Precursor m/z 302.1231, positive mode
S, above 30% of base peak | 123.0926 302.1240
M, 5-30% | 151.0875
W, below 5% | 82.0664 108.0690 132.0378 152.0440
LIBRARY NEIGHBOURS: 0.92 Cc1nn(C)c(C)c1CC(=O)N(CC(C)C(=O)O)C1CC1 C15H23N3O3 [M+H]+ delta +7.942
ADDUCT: [M+H]+
FORMULA: C12H14F3N5O
GROUPS: amide; pyrazole; trifluoromethyl
SMILES: Cc1nn(C)c(C)c1CC(=O)Nc1cc(C(F)(F)F)n[nH]1
INSTRUMENT: Bruker timsTOF Pro 2
COLLISION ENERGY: 20/40/60 eV combined
CCS: 172.6
